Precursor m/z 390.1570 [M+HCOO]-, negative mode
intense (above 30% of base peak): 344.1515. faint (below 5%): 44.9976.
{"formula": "C20H19N5O", "groups": "amide, benzene ring, pyridine, indole, pyrazole", "smiles": "N(Cc1ccc(-c2ccnn2C)nc1)C(=O)Cn1ccc2ccccc21", "instrument": "Orbitrap ID-X", "collision_energy": "NCE 15"}
